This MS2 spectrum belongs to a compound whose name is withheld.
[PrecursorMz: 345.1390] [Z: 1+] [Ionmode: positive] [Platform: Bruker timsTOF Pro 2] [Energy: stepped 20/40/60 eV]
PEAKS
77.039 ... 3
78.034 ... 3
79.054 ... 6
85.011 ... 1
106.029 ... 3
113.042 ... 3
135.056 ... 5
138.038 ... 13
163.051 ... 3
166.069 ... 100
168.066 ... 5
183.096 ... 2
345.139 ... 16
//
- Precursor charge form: [M+H]+
- How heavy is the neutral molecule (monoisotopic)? 344.1307
- Determine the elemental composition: C17H20N4O2S
- Key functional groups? amide; pyridine; thiazole
- Inferred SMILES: CC(NC(=O)CNC(=O)c1ccccn1)c1nc2c(s1)CCCC2
